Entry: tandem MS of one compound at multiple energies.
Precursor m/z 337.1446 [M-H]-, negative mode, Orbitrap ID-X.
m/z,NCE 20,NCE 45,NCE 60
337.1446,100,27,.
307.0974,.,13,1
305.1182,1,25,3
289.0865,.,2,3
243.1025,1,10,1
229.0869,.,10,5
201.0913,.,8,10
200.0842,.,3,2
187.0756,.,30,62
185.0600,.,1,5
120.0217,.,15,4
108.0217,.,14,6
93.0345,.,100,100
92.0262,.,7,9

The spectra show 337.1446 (C21H21O4-) as the strongest signal at low energy, with 93.0345 (C6H5O-) taking its place at high energy.
MS2 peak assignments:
307.0974 C19H15O4-; 305.1182 C20H17O3-; 243.1025 C15H15O3-; 229.0869 C14H13O3-; 201.0913 C13H13O2-; 187.0756 C12H11O2-; 120.0217 C7H4O2-; 93.0345 C6H5O-
Elemental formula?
C21H22O4
Any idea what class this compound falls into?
Phenylpropanoids and polyketides / Linear 1,3-diarylpropanoids
Where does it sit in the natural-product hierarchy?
Shikimates and Phenylpropanoids > Flavonoids
Proposed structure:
C=C(C)C(C)c1cc(C=CC(=O)c2ccc(O)cc2)c(OC)cc1O
Best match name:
Licochalcone E
Taxonomic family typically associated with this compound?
Fabaceae
